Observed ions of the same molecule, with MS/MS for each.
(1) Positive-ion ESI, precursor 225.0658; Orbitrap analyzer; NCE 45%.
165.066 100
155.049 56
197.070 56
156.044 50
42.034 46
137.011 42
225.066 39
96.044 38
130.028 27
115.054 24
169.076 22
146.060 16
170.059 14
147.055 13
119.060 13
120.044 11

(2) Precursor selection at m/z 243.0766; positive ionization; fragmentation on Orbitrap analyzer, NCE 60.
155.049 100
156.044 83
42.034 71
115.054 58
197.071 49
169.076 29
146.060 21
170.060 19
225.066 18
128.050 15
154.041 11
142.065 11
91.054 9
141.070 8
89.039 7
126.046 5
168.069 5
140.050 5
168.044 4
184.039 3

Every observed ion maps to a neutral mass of 242.0691 from 225.0658 as [M+H-H2O]+, 242.0693 from 243.0766 as [M+H]+.
Question: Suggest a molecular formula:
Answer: C13H10N2O3
Question: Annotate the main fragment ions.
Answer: from the [M+H]+ precursor, 225.066 C13H9N2O2+; 197.071 C12H9N2O+; 169.076 C11H9N2+; 91.054 C7H7+; 89.039 C7H5+
Question: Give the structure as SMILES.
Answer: Cn1cc(C(=O)O)c(-c2coc3ccccc23)n1
